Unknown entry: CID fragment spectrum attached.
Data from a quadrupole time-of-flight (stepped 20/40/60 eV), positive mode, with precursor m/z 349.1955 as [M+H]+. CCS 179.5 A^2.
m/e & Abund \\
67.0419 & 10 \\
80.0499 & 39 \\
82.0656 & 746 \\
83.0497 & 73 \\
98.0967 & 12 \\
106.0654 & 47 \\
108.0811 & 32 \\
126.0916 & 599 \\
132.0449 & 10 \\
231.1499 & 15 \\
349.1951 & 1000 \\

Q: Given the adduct [M+H]+, what is the neutral mass? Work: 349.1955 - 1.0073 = 348.1882 Da.
Of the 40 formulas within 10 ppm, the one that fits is C19H28N2O2S (+3.1 ppm, RDBE 7).
Subformula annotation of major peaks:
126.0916 C7H12NO+, loss of C12H17NOS
108.0811 C7H10N+, loss of C12H19NO2S
106.0654 C7H8N+, loss of C12H21NO2S
83.0497 C5H7O+, loss of C14H22N2OS
82.0656 C5H8N+, loss of C14H21NO2S
80.0499 C5H6N+, loss of C14H23NO2S
Interpreted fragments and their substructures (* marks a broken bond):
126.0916 *C(=O)CC1CCNCC1
108.0811 *Cc1cccc(N*)c1
106.0654 *Cc1cccc(N*)c1
83.0497 *C1CCOCC1
Final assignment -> N-{3-[(oxan-4-ylsulfanyl)methyl]phenyl}-2-(piperidin-4-yl)acetamide, C19H28N2O2S, C(SC1CCOCC1)c1cccc(NC(=O)CC2CCNCC2)c1
